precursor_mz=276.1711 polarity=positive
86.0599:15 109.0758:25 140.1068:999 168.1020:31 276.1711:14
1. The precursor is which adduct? [M+H]+
2. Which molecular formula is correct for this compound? C15H21N3O2
3. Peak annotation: 168.1020 C9H14NO2+; 140.1068 C8H14NO+
4. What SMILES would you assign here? Cc1ccncc1NC(=O)C(C(C)C)N1CCCC1=O
5. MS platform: Orbitrap ID-X
6. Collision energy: NCE 30
